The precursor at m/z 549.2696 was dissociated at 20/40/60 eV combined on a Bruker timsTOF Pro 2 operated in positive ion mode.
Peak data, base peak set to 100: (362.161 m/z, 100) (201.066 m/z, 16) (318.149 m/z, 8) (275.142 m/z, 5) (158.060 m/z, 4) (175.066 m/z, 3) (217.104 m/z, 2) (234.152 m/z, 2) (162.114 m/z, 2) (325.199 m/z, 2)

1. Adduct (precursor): [2M+H]+
2. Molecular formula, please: C15H18N2O3
3. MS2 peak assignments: 158.060 C10H8NO+
4. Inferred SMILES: OC1CC(NC(=O)c2cccc3c2ccn3C)CC1O
